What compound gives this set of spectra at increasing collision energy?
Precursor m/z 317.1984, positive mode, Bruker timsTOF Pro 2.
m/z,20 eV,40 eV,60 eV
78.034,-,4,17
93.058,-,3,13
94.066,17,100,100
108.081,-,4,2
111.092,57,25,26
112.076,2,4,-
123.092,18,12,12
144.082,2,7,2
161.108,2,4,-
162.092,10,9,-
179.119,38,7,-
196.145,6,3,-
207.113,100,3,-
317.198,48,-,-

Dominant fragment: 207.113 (C11H15N2O2+) at low energy, 94.066 (C6H8N+) at high energy.
Ionization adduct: [M+H]+. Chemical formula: C17H24N4O2. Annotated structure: Cc1nn(C)c(C)c1C1OCCC1NC(=O)C(C)n1cccc1. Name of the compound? 2-(1H-pyrrol-1-yl)-N-[(2R,3S)-2-(1,3,5-trimethyl-1H-pyrazol-4-yl)oxolan-3-yl]propanamide.
